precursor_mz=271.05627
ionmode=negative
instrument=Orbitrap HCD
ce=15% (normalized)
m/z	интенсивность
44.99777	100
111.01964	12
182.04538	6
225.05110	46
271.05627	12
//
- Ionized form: [M+HCOO]-
- Elemental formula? C9H10N2O5
- Observed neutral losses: CH2O2 (formic acid from the adduct) to 225.05110
- Total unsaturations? 6
- What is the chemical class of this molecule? Diazines / Pyrimidines and pyrimidine derivatives
- Canonical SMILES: O=c1ccn2c(n1)OC1C(O)C(CO)OC12
- Which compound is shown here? (6S)-5-hydroxy-4-(hydroxymethyl)-3,7-dioxa-1,9-diazatricyclo(6.4.0.02,6)dodeca-8,11-dien-10-one
